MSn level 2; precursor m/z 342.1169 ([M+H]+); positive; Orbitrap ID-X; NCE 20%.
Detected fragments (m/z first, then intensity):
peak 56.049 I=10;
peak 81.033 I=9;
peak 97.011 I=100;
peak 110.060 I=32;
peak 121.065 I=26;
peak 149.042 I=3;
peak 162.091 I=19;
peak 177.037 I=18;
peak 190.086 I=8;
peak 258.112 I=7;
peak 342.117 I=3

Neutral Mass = 341.1086
Precursor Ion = C19H20NO3S+
Fragments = 177.037 C10H9OS+, 162.091 C10H12NO+, 121.065 C8H9O+, 110.060 C6H8NO+, 97.011 C5H5S+
Formula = C19H19NO3S
Rdbe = 11
Groups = amide; benzene ring; furan; thiophene
Smiles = CC(Oc1ccccc1)C(=O)N(Cc1ccoc1)Cc1cccs1
